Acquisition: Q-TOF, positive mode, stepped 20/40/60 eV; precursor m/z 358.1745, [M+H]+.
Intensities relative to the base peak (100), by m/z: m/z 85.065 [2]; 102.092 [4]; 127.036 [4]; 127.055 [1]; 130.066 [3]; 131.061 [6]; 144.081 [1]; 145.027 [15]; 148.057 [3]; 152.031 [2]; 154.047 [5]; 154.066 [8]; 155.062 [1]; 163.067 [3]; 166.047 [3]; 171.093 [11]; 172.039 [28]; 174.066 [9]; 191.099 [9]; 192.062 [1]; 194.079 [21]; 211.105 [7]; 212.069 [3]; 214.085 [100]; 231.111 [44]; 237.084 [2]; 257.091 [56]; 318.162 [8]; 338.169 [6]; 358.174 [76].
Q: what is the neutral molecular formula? C17H22F3N3O2
Structure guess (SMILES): O=C(NC1CCOCC1)NC1CCN(c2ccccc2C(F)(F)F)C1
